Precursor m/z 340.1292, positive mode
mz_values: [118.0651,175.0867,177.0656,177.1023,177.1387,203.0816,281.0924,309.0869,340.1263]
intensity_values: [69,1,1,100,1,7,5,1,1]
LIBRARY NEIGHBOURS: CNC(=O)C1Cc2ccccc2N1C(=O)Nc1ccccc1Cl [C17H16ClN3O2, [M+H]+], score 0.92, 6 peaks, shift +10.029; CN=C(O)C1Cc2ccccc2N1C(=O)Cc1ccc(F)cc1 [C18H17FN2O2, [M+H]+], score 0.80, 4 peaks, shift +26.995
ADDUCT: [M+H]+
CANDIDATE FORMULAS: C18H17N3O4 (+0.1 ppm), C15H21ClF3NO2 (+1.9 ppm), C15H24ClF2NOS (-4.7 ppm); 32 CHNOPSFCl formulas within 5 ppm
FORMULA: C18H17N3O4
PRECURSOR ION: C18H18N3O4+
RDBE: 12
GROUPS: amide, urea, benzene ring
SMILES: C1Oc2ccc(NC(=O)N3c4ccccc4CC3C(=O)NC)cc2O1
INSTRUMENT: Orbitrap ID-X
COLLISION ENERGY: NCE 20%
